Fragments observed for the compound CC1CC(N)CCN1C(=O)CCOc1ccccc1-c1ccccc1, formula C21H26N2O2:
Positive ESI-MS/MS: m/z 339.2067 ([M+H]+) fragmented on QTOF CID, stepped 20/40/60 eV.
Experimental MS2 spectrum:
96.081 24
98.097 529
99.056 29
115.055 21
115.124 81
151.124 26
152.062 52
152.108 26
153.071 162
155.086 239
165.071 177
169.135 371
183.081 125
197.061 56
225.092 91
322.181 88
339.207 999
CCS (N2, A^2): 178.9
